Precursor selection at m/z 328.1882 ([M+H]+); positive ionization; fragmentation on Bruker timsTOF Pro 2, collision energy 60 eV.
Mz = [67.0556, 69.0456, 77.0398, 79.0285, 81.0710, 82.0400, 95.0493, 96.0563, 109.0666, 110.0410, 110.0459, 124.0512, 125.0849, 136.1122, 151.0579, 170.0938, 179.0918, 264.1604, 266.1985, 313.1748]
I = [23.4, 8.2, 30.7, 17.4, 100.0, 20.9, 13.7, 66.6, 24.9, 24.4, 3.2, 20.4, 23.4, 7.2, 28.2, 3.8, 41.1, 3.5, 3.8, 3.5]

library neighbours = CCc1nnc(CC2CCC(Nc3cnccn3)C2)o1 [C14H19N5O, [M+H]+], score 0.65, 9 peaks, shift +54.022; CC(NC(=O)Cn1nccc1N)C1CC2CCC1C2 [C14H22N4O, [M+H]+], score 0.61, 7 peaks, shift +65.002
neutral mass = 327.1808
formula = C16H21N7O
rdbe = 10
smiles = O=C(C1CCC(Nc2ncccn2)CC1)N1CCn2ncnc2C1
